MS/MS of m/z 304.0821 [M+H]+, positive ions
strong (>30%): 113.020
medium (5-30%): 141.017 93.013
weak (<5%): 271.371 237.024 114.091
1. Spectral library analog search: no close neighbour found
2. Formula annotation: C13H15F2NO3S
3. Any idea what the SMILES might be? O=C(c1cc(F)cc(F)c1)N1CCS(=O)(=O)C(C)C1C
4. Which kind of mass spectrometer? Bruker timsTOF Pro 2
5. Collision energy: 60 eV
6. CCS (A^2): 161.6
